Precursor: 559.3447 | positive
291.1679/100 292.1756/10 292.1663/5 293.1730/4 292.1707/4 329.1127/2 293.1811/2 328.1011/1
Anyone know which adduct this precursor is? [2M+Na]+. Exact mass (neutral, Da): 268.1787. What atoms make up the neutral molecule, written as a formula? C14H24N2O3. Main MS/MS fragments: 291.1679 C14H24N2NaO3+. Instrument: Bruker timsTOF Pro 2. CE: 20 eV. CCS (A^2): 230.3.
